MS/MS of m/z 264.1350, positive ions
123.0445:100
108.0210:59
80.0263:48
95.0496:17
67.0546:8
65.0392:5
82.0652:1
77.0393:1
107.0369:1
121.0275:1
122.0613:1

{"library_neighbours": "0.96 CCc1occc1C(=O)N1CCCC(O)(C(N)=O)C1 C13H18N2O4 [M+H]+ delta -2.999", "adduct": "[M+H]+", "formula": "C13H17N3O3", "fragments": "95.0496 C6H7O+, 67.0546 C5H7+, 65.0392 C5H5+", "smiles": "CCc1occc1-c1nc(C(C)(C)NC(C)=O)no1", "instrument": "Bruker timsTOF Pro 2", "collision_energy": "60 eV", "ccs": "159.6"}
